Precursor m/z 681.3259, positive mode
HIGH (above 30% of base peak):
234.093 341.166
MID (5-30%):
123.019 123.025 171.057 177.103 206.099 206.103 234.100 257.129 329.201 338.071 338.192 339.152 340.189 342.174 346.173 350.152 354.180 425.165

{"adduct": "[2M+H]+", "formula": "C20H21FN2O2", "fragments": "341.166 C20H22FN2O2+", "smiles": "Fc1ccc(C(=O)N2CCC(C(=O)Nc3cccc(C)c3)CC2)cc1", "instrument": "Bruker timsTOF Pro 2", "collision_energy": "20/40/60 eV combined", "ccs": "257.6"}
